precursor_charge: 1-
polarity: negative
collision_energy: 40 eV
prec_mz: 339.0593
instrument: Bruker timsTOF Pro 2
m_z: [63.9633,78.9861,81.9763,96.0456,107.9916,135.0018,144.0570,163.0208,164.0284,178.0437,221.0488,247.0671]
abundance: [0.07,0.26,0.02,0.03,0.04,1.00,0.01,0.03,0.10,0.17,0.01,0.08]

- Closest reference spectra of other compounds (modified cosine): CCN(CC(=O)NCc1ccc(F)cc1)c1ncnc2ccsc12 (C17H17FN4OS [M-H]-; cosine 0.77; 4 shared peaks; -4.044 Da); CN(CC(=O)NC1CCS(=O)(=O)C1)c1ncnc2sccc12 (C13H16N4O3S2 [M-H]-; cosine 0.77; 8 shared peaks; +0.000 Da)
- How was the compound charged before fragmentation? [M-H]-
- Which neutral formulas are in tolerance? C13H16N4O3S2 (+0.6 ppm), C8H17ClN8OS2 (+3.1 ppm), C10H15ClF2N6OS (-5.6 ppm), C11H13FN8S2 (-6.7 ppm); 115 CHNOPSFCl formulas within 10 ppm
- MolecularFormula: C13H16N4O3S2
- Number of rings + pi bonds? 8
- What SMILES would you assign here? CN(CC(=O)NC1CCS(=O)(=O)C1)c1ncnc2ccsc12
- Which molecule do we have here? N-(1,1-dioxo-1lambda6-thiolan-3-yl)-2-[methyl({thieno[3,2-d]pyrimidin-4-yl})amino]acetamide
